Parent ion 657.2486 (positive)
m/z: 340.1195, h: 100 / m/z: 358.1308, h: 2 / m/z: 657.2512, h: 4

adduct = [2M+Na]+
neutral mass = 317.1295
formula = C17H20ClN3O
instrument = Bruker timsTOF Pro 2
collision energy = 20 eV
ccs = 264.8
